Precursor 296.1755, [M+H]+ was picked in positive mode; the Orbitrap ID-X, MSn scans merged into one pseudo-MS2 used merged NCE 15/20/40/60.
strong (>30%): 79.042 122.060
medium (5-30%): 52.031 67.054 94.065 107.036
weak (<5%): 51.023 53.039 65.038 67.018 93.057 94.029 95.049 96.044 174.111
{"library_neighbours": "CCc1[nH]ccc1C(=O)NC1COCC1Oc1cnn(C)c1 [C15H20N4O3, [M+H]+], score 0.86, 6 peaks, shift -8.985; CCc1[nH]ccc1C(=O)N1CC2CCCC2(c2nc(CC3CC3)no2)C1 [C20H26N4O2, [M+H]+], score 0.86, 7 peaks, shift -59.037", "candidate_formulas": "C8H19F2N9O (+0.5 ppm), C18H21N3O (-0.8 ppm), C10H25N5O3S (+1.4 ppm), C10H23ClFN7 (-1.8 ppm), C11H18FN9 (+4.4 ppm); 7 CHNOPSFCl formulas within 5 ppm", "formula": "C18H21N3O", "smiles": "CCc1[nH]ccc1C(=O)N1CCN(C2CC2)c2ccccc21"}
